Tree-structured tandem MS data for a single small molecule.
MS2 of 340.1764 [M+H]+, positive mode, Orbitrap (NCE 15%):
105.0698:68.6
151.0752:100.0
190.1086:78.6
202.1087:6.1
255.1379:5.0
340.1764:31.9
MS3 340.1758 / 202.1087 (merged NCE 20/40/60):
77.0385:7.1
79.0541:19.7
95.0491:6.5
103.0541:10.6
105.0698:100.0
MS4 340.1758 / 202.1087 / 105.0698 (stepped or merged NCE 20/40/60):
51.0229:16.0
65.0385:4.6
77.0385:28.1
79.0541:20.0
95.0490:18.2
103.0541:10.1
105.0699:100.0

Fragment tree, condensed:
C18H22N5O2+, minus C8H10O2 gives C10H12N5+, minus C2H3N5 gives C8H9+
Q: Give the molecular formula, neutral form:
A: C18H21N5O2
Q: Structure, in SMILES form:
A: CCOc1cccc(CNc2nn[nH]n2)c1OCc1ccc(C)cc1
